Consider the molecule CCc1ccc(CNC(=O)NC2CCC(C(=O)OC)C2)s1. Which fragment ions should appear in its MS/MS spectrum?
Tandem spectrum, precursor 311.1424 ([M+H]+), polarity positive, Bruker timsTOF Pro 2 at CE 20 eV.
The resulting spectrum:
95.050 3 C6H7O+
112.076 9 C6H10NO+
125.043 46 C7H9S+
127.075 5 C7H11O2+
138.056 32 C7H8NO2+
144.102 34 C7H14NO2+
170.082 100 C8H12NO3+
199.108 13 C9H15N2O3+
Ion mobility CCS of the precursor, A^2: 259.0
